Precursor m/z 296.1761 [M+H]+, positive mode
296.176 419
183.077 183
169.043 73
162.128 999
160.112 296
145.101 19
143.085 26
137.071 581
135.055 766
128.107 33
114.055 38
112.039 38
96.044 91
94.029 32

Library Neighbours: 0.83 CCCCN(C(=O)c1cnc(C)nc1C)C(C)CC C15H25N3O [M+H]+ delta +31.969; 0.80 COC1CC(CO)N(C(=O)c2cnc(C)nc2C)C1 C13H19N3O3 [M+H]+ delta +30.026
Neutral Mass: 295.1685
Formula: C18H21N3O
Fragments: 162.128 C11H16N+; 160.112 C11H14N+; 137.071 C7H9N2O+; 135.055 C7H7N2O+; 96.044 C5H6NO+
Smiles: Cc1ncc(C(=O)N2CCC(Cc3ccccc3)C2)c(C)n1
Instrument: Orbitrap ID-X
Collision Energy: NCE 30
